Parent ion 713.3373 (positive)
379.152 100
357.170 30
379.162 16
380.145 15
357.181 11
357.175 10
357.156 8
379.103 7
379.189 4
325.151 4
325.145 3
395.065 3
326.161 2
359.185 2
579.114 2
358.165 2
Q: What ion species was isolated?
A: [2M+H]+
Q: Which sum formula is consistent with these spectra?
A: C19H21FN4O2
Q: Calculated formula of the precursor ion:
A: C38H43F2N8O4+
Q: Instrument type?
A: Bruker timsTOF Pro 2
Q: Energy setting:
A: 20 eV
